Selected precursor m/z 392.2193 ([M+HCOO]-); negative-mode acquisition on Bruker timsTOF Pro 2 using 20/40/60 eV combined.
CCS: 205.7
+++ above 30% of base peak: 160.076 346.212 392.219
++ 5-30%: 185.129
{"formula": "C19H29N3O3", "fragments": "346.212 C19H28N3O3-; 185.129 C9H17N2O2-; 160.076 C10H10NO-", "neutral_losses": "CH2O2 (formic acid from the adduct) to 346.212", "smiles": "c1ccc(CCNC(=O)NCC2CC(C)OC(C)C2)cc1C(=O)NC"}
